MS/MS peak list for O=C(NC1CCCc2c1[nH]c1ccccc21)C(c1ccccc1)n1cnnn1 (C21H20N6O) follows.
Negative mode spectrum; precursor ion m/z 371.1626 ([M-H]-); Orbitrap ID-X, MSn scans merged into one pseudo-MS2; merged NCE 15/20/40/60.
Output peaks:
strong (>30%): 316.144 174.066 168.081 [C12H10N-] 147.056 41.998 [CNO-]
medium (5-30%): 371.160 [C21H19N6O-] 185.108 [C12H13N2-] 166.066 [C12H8N-] 131.061 102.035 [C7H4N-]
